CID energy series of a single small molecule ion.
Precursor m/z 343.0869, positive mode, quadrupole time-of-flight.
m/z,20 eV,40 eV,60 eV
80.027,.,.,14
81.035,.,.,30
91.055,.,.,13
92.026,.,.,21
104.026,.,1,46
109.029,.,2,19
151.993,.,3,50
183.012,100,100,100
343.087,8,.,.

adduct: [M+H]+
fragments: 183.012 C8H7O3S+
formula: C16H14N4O3S
smiles: CS(=O)(=O)c1ccccc1C(=O)Nc1cccc(-c2nnc[nH]2)c1
